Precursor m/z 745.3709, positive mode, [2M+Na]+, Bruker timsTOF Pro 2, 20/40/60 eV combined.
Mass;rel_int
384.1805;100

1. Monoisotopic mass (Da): 361.1903
2. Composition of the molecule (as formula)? C21H23N5O
3. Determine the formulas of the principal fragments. 384.1805 C21H23N5NaO+
